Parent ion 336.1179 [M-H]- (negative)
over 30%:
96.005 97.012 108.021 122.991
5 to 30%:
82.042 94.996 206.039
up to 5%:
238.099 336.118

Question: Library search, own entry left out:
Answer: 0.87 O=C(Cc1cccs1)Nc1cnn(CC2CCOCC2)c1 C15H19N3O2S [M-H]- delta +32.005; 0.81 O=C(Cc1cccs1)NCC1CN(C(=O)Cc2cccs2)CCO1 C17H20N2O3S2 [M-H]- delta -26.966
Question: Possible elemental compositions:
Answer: C19H19N3OS (+0.9 ppm), C18H21ClFNO2 (+2.1 ppm), C15H25ClFNO2S (-7.9 ppm), C16H20ClF4N (+9.3 ppm); 57 CHNOPSFCl formulas within 10 ppm
Question: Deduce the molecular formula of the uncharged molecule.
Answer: C19H19N3OS
Question: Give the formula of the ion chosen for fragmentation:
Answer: C19H18N3OS-
Question: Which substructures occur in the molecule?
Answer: amide, benzene ring, thiophene, pyrazole
Question: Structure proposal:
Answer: O=C(Cc1cccs1)Nc1ccnn1C1CCCc2ccccc21
Question: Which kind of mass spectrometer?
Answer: Bruker timsTOF Pro 2
Question: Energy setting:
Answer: 40 eV
Question: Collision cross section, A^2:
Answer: 183.5
